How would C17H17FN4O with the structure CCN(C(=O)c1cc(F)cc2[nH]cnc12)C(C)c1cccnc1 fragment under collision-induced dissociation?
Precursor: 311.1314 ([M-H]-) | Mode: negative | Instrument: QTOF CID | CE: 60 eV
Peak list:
>30%: 135.036 / 134.028 / 133.021
5-30%: 115.030
<5%: 204.058 / 113.014 / 107.018 / 88.019
